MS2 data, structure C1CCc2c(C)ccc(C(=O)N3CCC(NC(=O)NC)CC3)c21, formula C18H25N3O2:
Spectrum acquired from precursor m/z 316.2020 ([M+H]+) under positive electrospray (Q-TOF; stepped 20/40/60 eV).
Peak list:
91.0551 ... 15 C7H7+ / 115.0555 ... 6 C9H7+ / 116.0630 ... 11 C9H8+ /
129.0709 ... 5 C10H9+ / 131.0865 ... 22 C10H11+ / 159.0819 ... 100 C11H11O+ /
259.1814 ... 2 C16H23N2O+ / 285.1607 ... 7 C17H21N2O2+ / 316.2031 ... 5 C18H26N3O2+
